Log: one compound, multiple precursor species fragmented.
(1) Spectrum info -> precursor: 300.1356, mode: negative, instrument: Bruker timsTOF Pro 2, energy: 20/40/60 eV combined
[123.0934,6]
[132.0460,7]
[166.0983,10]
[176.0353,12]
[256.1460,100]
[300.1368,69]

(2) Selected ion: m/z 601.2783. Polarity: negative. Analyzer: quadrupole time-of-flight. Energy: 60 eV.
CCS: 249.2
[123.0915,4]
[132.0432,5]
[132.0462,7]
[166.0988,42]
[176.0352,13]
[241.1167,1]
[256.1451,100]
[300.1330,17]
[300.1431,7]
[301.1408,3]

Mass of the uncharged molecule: 301.1429 from 300.1356 as [M-H]-; 301.1428 from 601.2783 as [2M-H]-.
Top-ranked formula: C16H19N3O3. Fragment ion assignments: from the [2M-H]- precursor, 256.1451 C15H18N3O-; 176.0352 C9H6NO3-; 166.0988 C8H12N3O-; 132.0462 C8H6NO-; 123.0915 C7H11N2-. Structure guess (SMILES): Cc1ccc(NC(=O)c2cc(C(C)C)nn2C)cc1C(=O)O.
